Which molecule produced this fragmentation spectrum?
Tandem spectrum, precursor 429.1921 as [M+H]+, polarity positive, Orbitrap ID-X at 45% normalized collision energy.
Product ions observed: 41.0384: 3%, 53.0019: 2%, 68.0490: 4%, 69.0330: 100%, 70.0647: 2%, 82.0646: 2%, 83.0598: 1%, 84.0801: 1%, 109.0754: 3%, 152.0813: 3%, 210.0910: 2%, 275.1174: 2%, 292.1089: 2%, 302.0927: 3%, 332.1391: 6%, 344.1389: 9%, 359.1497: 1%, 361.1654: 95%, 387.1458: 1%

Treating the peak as [M+H]+ leaves a neutral of 429.1921 - 1.0073 = 428.1848 Da.
Accurate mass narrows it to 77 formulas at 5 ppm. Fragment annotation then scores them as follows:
C25H24N4O3 0.0 ppm, 100%
C15H22F2N10O3 +0.9 ppm, 100%
C18H24N10OS -1.6 ppm, 100%
Tied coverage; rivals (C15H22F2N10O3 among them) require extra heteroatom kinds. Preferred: C25H24N4O3, 0.0 ppm, RDBE 16.
Candidate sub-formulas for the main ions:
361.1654 C21H21N4O2+, loss of C4H4O
344.1389 C21H18N3O2+, loss of C4H7NO
332.1391 C20H18N3O2+, loss of C5H7NO
152.0813 C7H10N3O+, loss of C18H15NO2
69.0330 C4H5O+, loss of C21H20N4O2
68.0490 C4H6N+, loss of C21H19N3O3
Each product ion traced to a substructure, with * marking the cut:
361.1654 *N1CCC(Cc2n[nH]c(=O)n2-c2ccc(-c3ccc4occc4c3)cc2)C1
344.1389 *CCC(C*)Cc1n[nH]c(=O)n1-c1ccc(-c2ccc3occc3c2)cc1
69.0330 *C(=O)C1CC1
68.0490 *C1CCN(*)C1
Classification: Benzofurans / Phenylbenzofurans
The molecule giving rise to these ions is O=C(C1CC1)N1CCC(Cc2n[nH]c(=O)n2-c2ccc(-c3ccc4occc4c3)cc2)C1 (C25H24N4O3).
